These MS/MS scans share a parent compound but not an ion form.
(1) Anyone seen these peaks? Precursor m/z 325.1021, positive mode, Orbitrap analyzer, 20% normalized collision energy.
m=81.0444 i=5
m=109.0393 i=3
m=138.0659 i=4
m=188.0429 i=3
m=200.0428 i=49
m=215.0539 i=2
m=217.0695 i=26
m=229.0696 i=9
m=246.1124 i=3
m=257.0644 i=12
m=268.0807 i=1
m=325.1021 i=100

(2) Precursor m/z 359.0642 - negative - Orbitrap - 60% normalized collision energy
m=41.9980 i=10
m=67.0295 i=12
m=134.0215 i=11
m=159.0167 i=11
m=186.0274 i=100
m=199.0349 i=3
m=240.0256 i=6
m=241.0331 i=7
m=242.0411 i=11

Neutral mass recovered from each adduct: 324.0948 from 325.1021 as [M+H]+; 324.0948 from 359.0642 as [M+Cl]-.
{"formula": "C13H11F3N6O", "fragments": "from the [M+Cl]- precursor, 67.0295 C3H3N2-; 41.9980 CNO-", "smiles": "O=C(Cn1ccnc1)NCc1nnc2cc(C(F)(F)F)ccn12"}
